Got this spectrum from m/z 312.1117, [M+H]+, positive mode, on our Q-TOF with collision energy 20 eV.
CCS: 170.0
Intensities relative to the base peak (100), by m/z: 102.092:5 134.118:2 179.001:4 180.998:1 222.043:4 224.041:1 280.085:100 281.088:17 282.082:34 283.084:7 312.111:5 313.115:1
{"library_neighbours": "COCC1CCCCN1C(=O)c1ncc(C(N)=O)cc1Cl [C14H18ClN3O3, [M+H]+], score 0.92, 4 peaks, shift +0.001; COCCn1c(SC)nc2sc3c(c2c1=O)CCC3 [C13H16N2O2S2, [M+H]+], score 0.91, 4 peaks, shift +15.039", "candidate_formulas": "C14H18ClN3O3 (+2.4 ppm), C10H16F3N5OS (+5.3 ppm), C9H16ClF2N7O (-9.2 ppm); 42 CHNOPSFCl formulas within 10 ppm", "formula": "C14H18ClN3O3", "smiles": "COCCN(CCOC)C(=O)c1n[nH]c2ccc(Cl)cc12", "name": "5-chloro-N,N-bis(2-methoxyethyl)-1H-indazole-3-carboxamide"}
